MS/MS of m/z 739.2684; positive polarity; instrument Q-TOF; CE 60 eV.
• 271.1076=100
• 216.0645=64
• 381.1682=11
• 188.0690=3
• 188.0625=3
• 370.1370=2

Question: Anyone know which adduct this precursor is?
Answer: [2M+H]+
Question: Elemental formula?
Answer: C17H18F3N3O3
Question: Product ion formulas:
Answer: 271.1076 C15H15N2O3+
Question: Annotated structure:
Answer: Cc1noc(C)c1C(=O)N(C)Cc1ccc(C(=O)NCC(F)(F)F)cc1
